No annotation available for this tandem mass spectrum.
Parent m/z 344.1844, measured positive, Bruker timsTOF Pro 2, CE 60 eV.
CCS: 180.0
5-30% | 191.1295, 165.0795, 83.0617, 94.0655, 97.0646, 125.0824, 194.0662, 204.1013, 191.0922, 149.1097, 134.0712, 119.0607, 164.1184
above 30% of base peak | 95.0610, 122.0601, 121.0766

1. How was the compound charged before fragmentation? [M+H]+
2. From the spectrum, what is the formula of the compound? C16H21N7O2
3. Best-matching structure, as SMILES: Cn1cc(C2CCCN(c3nc4c(c(=O)[nH]c(=O)n4C)n3C)C2)cn1
